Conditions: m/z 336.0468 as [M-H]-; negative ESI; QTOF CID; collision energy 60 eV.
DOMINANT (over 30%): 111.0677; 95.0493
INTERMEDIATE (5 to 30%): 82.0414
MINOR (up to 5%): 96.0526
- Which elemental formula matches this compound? C13H16BrN5O
- Connectivity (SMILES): n1[nH]c(CNC(=O)NCc2cc(C)ccc2Br)nc1C
